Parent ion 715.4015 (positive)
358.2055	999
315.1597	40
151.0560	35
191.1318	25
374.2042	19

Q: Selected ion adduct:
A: [2M+H]+
Q: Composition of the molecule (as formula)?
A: C19H24FN5O
Q: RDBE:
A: 10
Q: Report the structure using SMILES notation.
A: CCc1ccc(F)cc1C(=O)N1CC2(CN(C)CC2c2nnc(C)[nH]2)C1
Q: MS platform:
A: Bruker timsTOF Pro 2
Q: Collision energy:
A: 40 eV
Q: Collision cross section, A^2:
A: 260.3
